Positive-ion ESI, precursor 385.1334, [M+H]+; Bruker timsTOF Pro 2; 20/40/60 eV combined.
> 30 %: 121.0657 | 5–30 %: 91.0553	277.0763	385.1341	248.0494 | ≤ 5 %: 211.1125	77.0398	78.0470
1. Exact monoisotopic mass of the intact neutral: 384.1256
2. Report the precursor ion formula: C19H21N4O3S+
3. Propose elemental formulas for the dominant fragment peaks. 277.0763 C12H13N4O2S+; 121.0657 C8H9O+; 91.0553 C7H7+
4. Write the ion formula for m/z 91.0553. C7H7+
5. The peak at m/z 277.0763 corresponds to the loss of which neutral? C7H8O
6. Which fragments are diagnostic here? 121.0657 = methoxybenzyl; 91.0553 = benzyl/tropylium; 77.0398 = phenyl
7. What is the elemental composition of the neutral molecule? C19H20N4O3S
8. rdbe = 12
9. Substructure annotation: amide; methoxy; thioether; benzene ring
10. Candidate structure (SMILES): COc1ccc(CNC(=O)CSc2n[nH]c(=O)n2Cc2ccccc2)cc1
